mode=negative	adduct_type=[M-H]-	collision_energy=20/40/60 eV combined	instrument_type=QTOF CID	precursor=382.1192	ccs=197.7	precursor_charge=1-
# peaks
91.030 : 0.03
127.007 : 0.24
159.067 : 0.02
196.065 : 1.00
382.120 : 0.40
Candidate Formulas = C18H18ClN7O (+0.9 ppm), C14H19FN7O3P (-1.6 ppm), C14H23ClF5NO3 (-5.7 ppm), C23H17F4N (-8.4 ppm); 121 CHNOPSFCl formulas within 10 ppm
Formula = C18H18ClN7O
Smiles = O=C(Nc1ccc(-n2cccn2)nc1)N1CCN(c2ccncc2Cl)CC1
